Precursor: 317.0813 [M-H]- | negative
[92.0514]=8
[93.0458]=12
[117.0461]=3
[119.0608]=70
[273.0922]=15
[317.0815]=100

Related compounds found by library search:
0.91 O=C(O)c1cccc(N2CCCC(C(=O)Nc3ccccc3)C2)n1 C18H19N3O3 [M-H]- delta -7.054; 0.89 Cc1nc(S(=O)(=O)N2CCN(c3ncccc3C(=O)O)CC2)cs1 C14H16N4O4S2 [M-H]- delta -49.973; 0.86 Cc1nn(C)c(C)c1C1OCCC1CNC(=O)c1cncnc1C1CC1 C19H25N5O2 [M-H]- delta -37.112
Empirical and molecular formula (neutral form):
C15H15ClN4O2
What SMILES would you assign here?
c1(N2CCN(c3ncccc3Cl)CC2)cccc(C(=O)O)n1
MS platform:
Bruker timsTOF Pro 2
Which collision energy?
20/40/60 eV combined
Collision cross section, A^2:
185.6
